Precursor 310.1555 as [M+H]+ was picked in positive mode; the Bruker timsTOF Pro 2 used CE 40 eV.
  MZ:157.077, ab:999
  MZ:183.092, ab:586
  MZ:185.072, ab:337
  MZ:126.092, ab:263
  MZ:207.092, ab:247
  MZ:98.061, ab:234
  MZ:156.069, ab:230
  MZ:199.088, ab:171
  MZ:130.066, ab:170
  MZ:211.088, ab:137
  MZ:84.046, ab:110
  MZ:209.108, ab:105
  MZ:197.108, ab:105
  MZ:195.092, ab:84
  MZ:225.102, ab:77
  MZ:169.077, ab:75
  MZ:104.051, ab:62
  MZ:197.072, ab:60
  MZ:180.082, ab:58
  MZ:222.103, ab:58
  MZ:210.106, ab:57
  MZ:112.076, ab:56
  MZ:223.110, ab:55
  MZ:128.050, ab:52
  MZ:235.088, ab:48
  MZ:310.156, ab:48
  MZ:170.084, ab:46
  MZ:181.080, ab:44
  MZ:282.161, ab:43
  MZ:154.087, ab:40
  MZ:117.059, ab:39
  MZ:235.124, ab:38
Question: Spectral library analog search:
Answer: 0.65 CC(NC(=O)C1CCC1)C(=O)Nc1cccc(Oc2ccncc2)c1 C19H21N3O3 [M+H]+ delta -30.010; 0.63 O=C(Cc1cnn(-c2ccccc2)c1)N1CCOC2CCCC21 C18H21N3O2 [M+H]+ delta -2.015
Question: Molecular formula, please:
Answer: C18H19N3O2
Question: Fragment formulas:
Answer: 211.088 C13H11N2O+, 199.088 C12H11N2O+, 185.072 C11H9N2O+, 157.077 C10H9N2+, 156.069 C10H8N2+, 126.092 C7H12NO+, 98.061 C5H8NO+, 84.046 C4H6NO+
Question: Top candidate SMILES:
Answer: O=C(c1cnnc(-c2ccccc2)c1)N1CCCOCC12CC2
